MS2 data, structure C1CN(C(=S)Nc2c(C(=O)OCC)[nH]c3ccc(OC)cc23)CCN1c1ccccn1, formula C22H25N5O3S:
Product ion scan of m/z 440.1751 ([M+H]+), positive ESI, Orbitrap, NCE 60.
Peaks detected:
strong (>30%): 147.0913 [C9H11N2+] 121.0756 [C7H9N2+]
medium (5-30%): 206.0746 [C10H12N3S+] 86.0054 [C3H4NS+] 96.0439 132.0678 [C8H8N2+] 95.0599 [C5H7N2+]
weak (<5%): 119.0600 [C7H7N2+] 231.0224 [C11H7N2O2S+] 148.0866 [C8H10N3+] 121.0279 164.1181 [C9H14N3+]
